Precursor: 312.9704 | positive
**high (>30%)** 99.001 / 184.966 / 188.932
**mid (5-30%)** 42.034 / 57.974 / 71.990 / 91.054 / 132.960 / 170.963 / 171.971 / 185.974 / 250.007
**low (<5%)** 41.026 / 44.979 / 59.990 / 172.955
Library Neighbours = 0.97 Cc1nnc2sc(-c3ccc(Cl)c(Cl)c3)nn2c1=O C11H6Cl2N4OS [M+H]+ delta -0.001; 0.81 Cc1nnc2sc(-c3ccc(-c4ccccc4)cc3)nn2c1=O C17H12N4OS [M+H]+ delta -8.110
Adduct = [M+H]+
Neutral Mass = 311.9639
Formula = C11H6Cl2N4OS
Fragments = 250.007 C10H7ClN4S+
Smiles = Cc1nnc2sc(-c3ccc(Cl)cc3Cl)nn2c1=O
Instrument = Orbitrap ID-X
Collision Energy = NCE 60%
